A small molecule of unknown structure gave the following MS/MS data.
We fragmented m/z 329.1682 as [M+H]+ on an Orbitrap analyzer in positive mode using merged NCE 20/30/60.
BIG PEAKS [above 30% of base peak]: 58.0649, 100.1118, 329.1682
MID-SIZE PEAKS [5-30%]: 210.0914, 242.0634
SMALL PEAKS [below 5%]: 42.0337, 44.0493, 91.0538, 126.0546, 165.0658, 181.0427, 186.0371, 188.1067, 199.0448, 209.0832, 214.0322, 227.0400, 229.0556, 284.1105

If [M+H]+ is correct, the neutral compound is 329.1682 - 1.0073 = 328.1609 Da.
Considering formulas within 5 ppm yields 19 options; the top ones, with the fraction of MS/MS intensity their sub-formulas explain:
C19H24N2OS 0.0 ppm, 99%
C13H23F3N2O4 -0.2 ppm, 93%
C11H20N8O4 +0.5 ppm, 96%
C9H22F2N8OS +1.2 ppm, 94%
The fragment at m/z 210.0914 argues against C11H20N8O4, since only C19H24N2OS gives a fit, namely C14H12NO+.
Preferred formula C19H24N2OS -- 0.0 ppm, RDBE 9, strongest fragment support.
Annotated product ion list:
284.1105 C17H18NOS+, loss of dimethylamine or ethylamine (C2H7N)
242.0634 C14H12NOS+, loss of C5H13N
227.0400 C13H9NOS+, loss of C6H16N
210.0914 C14H12NO+, loss of C5H13NS
199.0448 C12H9NS+, loss of C7H16NO
100.1118 C6H14N+, loss of C13H11NOS
58.0649 C3H8N+, loss of C16H17NOS; dimethyliminium
Substructures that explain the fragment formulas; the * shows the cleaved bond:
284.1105 *CC(C)CN1c2ccccc2Sc2ccc(OC)cc21
242.0634 *CN1c2ccccc2Sc2ccc(OC)cc21
227.0400 *N1c2ccccc2Sc2ccc(OC)cc21
199.0448 *c1ccc2c(c1)N(*)c1ccccc1S2
The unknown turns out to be Levomepromazine; its formula is C19H24N2OS and its SMILES is COc1ccc2c(c1)N(CC(C)CN(C)C)c1ccccc1S2.
